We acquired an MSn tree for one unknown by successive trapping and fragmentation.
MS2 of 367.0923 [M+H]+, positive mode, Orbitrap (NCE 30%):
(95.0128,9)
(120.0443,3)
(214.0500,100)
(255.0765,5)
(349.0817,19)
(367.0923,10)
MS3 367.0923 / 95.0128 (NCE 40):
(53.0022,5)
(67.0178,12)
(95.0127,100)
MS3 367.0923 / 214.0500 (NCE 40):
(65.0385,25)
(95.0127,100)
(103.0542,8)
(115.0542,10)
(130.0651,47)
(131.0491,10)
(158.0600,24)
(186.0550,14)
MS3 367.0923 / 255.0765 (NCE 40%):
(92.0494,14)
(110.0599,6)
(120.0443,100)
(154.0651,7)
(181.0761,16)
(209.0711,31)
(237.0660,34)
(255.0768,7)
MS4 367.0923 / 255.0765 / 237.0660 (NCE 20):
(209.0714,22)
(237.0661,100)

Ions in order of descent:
C19H15N2O6+, minus C14H12N2O4 gives C5H3O2+
C19H15N2O6+, minus C7H7NO3 gives C12H8NO3+
C19H15N2O6+, minus C5H4O3 gives C14H11N2O3+, minus H2O gives C14H9N2O2+
Question: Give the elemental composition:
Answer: C19H14N2O6
Question: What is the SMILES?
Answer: O=C(Nc1ccc(O)c(C(=O)O)c1)c1cccc(NC(=O)c2ccco2)c1
